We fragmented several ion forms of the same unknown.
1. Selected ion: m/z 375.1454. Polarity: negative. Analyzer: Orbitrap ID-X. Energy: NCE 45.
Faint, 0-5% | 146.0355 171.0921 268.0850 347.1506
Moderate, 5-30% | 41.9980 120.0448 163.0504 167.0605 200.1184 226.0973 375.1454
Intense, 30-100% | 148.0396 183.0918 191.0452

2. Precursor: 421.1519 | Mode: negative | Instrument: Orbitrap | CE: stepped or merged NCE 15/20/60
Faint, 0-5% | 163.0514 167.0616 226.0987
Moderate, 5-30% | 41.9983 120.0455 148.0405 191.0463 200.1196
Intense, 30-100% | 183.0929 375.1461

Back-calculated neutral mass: 376.1527 from 375.1454 as [M-H]-; 376.1537 from 421.1519 as [M+HCOO]-.
Suggest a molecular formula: C21H20N4O3. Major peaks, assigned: from the [M+HCOO]- precursor, 375.1461 C21H19N4O3-; 191.0463 C9H7N2O3-; 183.0929 C12H11N2-; 148.0405 C8H6NO2-; 41.9983 CNO-. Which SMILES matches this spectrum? O=C1COc2ccc(C(=O)N3CCCCC3c3nc4ccccc4[nH]3)cc2N1.
